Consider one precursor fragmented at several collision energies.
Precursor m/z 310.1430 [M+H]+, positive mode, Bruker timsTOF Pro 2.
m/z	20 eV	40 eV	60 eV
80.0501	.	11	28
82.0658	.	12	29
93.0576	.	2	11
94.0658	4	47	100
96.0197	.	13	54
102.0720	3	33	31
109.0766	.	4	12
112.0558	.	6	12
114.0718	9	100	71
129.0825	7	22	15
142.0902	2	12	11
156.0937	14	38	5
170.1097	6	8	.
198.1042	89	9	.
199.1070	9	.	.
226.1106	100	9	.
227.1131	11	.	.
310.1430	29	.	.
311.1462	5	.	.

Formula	C12H16FN7O2
Smiles	c1(C(=O)NCC2CC(F)CN2Cc2noc(C)n2)c[nH]nn1
